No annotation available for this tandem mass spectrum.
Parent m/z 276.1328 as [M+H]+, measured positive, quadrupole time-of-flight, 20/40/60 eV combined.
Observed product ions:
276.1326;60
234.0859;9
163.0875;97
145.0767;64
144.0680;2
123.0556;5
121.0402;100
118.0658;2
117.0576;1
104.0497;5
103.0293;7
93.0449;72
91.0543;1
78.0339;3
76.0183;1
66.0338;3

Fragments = 163.0875 C9H11N2O+; 121.0402 C6H5N2O+; 93.0449 C5H5N2+
Formula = C12H16F3N3O
Rdbe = 5
Smiles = CC(C)Nc1ncccc1C(=O)N(C)CC(F)(F)F
Name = N-methyl-2-[(propan-2-yl)amino]-N-(2,2,2-trifluoroethyl)pyridine-3-carboxamide
